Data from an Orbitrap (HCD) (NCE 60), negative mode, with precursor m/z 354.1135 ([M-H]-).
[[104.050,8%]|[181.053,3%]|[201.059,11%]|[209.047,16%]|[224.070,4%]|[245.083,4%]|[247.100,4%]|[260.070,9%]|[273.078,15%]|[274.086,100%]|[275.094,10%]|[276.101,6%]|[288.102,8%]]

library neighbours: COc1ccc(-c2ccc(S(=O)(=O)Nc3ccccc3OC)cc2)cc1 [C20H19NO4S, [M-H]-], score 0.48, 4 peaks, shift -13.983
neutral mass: 355.1220
formula: C20H18FNO4
fragments: 288.102 C19H14NO2-, 276.101 C18H14NO2-, 275.094 C18H13NO2-, 274.086 C18H12NO2-, 273.078 C18H11NO2-, 260.070 C17H10NO2-, 224.070 C14H10NO2-, 209.047 C13H7NO2-
rdbe: 12
name: Vidofludimus
smiles: c1ccc(-c2ccc(NC(=O)C3=C(C(=O)O)CCC3)c(F)c2)cc1OC
